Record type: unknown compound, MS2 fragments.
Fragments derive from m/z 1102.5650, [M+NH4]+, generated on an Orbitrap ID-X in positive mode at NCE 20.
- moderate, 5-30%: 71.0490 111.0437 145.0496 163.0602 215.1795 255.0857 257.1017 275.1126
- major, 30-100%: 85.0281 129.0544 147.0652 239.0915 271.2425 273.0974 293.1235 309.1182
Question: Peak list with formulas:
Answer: 309.1182 C12H21O9+; 293.1235 C12H21O8+; 147.0652 C6H11O4+; 129.0544 C6H9O3+; 85.0281 C4H5O2+
Question: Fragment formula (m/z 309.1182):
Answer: C12H21O9+
Question: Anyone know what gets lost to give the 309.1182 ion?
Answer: C38H67NO16
Question: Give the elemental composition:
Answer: C50H84O25
Question: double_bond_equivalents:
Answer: 9
Question: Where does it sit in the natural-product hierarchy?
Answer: Terpenoids > Sesquiterpenoids > Farnesane sesquiterpenoids
Question: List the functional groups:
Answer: alcohol; glycoside
Question: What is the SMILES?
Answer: C=CC(C)(CCC=C(C)CCC=C(C)CCC=C(C)COC1OC(C)C(O)C(OC2OC(COC3OC(C)C(O)C(O)C3O)C(O)C(O)C2O)C1O)OC1OC(CO)C(O)C(O)C1OC1OC(CO)C(O)C(O)C1O
Question: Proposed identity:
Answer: Capsianoside ii
Question: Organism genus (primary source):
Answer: Capsicum
